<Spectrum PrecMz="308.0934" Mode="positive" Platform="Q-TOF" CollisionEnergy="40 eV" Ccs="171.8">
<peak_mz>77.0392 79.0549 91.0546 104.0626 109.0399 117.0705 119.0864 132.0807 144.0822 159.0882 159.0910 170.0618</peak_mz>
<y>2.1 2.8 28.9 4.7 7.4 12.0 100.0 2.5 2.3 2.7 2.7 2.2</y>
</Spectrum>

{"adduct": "[M+Na]+", "formula": "C13H19NO4S", "smiles": "CCc1ccc(CS(=O)(=O)N(C)C(C)C(=O)O)cc1"}
